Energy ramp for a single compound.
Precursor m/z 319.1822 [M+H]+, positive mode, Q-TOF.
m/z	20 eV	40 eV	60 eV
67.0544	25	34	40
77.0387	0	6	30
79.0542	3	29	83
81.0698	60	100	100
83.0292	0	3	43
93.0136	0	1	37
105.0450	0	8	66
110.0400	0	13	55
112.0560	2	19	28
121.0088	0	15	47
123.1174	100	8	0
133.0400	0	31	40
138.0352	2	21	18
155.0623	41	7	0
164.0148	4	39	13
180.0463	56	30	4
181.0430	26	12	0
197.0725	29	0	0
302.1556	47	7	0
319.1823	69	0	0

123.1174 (C9H15+) is most intense at low collision energy but is overtaken by 81.0698 (C6H9+) at high collision energy.
- Write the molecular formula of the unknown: C18H23FN2O2
- What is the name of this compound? 5-(3,3-dicyclobutylpropanamido)-2-fluorobenzamide
- Give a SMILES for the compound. NC(=O)c1cc(NC(=O)CC(C2CCC2)C2CCC2)ccc1F
